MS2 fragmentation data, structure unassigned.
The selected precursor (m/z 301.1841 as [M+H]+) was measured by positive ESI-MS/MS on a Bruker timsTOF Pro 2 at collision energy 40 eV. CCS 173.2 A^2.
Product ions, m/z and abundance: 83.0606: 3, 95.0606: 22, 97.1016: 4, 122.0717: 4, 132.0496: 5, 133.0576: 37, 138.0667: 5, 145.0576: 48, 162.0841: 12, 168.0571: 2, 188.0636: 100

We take [M+H]+, so the intact neutral weighs 301.1841 - 1.0073 = 300.1768 Da.
Candidates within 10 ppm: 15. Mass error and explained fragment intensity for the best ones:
C16H26ClFN2 -0.1 ppm, 53%
C14H22F2N4O +2.2 ppm, 100%
C14H25FN4S -5.2 ppm, 19%
C17H21FN4 +6.0 ppm, 19%
C7H19F3N10 +7.3 ppm, 25%
Since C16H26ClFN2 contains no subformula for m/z 145.0576, and C14H22F2N4O yields C6H7F2N2+, the latter is preferred.
Formula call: C14H22F2N4O | +2.2 ppm | RDBE 5
Main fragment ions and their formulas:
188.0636 C7H8F2N3O+, loss of C7H15N
162.0841 C6H10F2N3+, loss of C8H13NO
145.0576 C6H7F2N2+, loss of C8H16N2O
138.0667 C6H8N3O+, loss of C8H15F2N
133.0576 C5H7F2N2+, loss of C9H16N2O
132.0496 C5H6F2N2+, loss of C9H17N2O
95.0606 C5H7N2+, loss of C9H16F2N2O
The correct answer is 1-{2-[1-(difluoromethyl)-1H-imidazol-2-yl]ethyl}-3-[(1-methylcyclopentyl)methyl]urea, C14H22F2N4O, SMILES CC1(CNC(=O)NCCc2nccn2C(F)F)CCCC1.
